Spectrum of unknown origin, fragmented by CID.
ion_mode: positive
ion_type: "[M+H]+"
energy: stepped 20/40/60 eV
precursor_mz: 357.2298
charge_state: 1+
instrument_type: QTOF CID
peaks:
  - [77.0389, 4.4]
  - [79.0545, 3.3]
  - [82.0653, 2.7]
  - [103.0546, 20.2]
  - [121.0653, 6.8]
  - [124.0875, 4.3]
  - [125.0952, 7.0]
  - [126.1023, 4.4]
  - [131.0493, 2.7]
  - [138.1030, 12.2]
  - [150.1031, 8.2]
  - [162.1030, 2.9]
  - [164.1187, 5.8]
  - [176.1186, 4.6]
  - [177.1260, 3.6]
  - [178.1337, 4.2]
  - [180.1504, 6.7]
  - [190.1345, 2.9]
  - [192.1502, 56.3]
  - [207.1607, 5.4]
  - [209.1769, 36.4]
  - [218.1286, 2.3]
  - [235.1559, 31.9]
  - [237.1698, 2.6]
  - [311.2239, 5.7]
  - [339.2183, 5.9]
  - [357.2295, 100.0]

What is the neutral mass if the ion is [M+H]+? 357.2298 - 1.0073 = 356.2225 Da.
Accurate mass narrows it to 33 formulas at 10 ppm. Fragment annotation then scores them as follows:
C20H28N4O2 +3.6 ppm, 99%
C15H29ClN8 +6.0 ppm, 95%
C13H25FN10O +8.0 ppm, 98%
Flag: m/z 311.2239 has no C13H25FN10O-derived formula; C20H28N4O2 gives C19H27N4+.
Top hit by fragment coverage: C20H28N4O2 [+3.6 ppm, RDBE 9]
Going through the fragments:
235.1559 C12H19N4O+, loss of C8H10O
209.1769 C11H21N4+, loss of C9H8O2
192.1502 C11H18N3+, loss of C9H11NO2
138.1030 C7H12N3+, loss of C13H17NO2
103.0546 C8H7+, loss of C12H22N4O2
Structural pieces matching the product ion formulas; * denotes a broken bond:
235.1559 *C(=O)N1CCC(Cc2n[nH]c(C(C)C)n2)CC1
209.1769 *N1CCC(Cc2n[nH]c(C(C)C)n2)CC1
192.1502 *CCC(CC*)Cc1n[nH]c(C(C)C)n1
138.1030 *C(*)Cc1n[nH]c(C(C)C)n1
Conclusion: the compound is n1c(CC2CCN(C(=O)C(O)Cc3ccccc3)CC2)n[nH]c1C(C)C, formula C20H28N4O2.
